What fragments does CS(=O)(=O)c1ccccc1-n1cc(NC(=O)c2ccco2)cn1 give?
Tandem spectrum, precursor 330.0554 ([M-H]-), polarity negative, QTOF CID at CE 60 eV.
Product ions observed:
productMz 63.963, h 7
productMz 78.986, h 17
productMz 78.989, h 6
productMz 92.051, h 8
productMz 102.035, h 24
productMz 116.048, h 7
productMz 116.052, h 9
productMz 128.038, h 13
productMz 129.047, h 59
productMz 140.036, h 9
productMz 140.041, h 7
productMz 141.046, h 4
productMz 156.033, h 100
productMz 157.042, h 28
productMz 224.054, h 4
productMz 224.062, h 4
Collision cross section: 179.0
